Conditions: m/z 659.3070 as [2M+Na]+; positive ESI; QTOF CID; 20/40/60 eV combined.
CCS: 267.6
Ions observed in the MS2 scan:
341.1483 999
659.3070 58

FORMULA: C17H22N2O4
